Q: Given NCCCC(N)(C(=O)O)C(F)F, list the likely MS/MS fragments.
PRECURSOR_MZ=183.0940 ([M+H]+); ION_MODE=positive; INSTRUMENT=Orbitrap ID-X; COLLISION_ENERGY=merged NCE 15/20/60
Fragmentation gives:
1) m/z 166.068 I 1000
2) m/z 120.062 I 855
3) m/z 80.049 I 168
4) m/z 183.094 I 149
5) m/z 73.045 I 132
6) m/z 100.056 I 126
7) m/z 70.065 I 65
8) m/z 165.084 I 58
9) m/z 53.038 I 54
10) m/z 69.057 I 45
